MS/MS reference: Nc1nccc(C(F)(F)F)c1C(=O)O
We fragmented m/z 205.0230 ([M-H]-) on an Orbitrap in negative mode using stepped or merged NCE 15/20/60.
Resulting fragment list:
64.0189; 9 | 68.9954; 16 | 74.0032; 4 | 92.9954; 4 | 134.0220; 4 | 161.0328; 100 | 205.0229; 4
